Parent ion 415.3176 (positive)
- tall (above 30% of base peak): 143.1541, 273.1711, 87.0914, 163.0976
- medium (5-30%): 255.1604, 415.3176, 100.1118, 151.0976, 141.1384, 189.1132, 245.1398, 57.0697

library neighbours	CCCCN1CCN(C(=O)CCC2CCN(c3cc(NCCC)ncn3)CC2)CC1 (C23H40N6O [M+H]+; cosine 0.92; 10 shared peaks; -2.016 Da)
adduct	[M+H]+
candidate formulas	C23H38N6O (-0.9 ppm), C18H38F4N6 (+2.2 ppm), C25H47ClS (+3.9 ppm), C21H43N4O2P (-4.9 ppm); 11 CHNOPSFCl formulas within 5 ppm
formula	C23H38N6O
diagnostic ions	57.0697 = butyl cation
smiles	CC(C)CN1CCN(C(=O)CCC2CCN(c3cc(NC4CC4)ncn3)CC2)CC1
instrument	Orbitrap ID-X
collision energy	NCE 60%
